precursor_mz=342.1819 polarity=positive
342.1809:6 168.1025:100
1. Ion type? [M+H]+
2. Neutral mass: 341.1739
3. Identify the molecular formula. C19H23N3O3
4. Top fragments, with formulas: 168.1025 C9H14NO2+
5. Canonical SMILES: O=C(O)C12CCCC1CN(Cc1nc(CCc3ccccc3)no1)C2
6. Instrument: Bruker timsTOF Pro 2
7. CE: 20 eV
8. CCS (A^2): 176.0
